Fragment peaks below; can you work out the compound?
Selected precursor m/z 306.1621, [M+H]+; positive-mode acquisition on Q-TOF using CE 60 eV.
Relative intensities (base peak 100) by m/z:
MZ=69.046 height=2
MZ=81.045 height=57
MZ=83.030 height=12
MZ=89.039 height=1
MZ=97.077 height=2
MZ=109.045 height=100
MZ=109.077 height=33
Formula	C16H20FN3O2
Smiles	CCn1ccnc1CN(CCC(=O)O)Cc1ccc(F)cc1
